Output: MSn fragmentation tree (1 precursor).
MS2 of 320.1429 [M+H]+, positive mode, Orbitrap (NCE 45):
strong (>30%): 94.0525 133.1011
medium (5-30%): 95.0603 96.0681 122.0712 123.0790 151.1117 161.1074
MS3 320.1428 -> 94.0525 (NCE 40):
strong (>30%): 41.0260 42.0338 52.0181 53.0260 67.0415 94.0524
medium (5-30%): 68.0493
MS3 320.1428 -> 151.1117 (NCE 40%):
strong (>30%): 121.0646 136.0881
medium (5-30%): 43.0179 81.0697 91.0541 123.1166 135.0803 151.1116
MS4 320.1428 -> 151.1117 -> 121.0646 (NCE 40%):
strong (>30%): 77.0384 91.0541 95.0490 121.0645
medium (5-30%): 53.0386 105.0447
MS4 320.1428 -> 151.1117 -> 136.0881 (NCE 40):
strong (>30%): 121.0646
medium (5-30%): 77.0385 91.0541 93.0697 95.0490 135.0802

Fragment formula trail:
C16H22N3O2S+ -(C11H16NO2S)-> C5H6N2+
What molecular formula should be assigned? C16H21N3O2S. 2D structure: Cc1cc(C)c(C)c(S(=O)(=O)N2CCc3nc[nH]c3C2)c1C. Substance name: 5-(2,3,5,6-TETRAMETHYLBENZENESULFONYL)-1H,4H,5H,6H,7H-IMIDAZO[4,5-C]PYRIDINE.
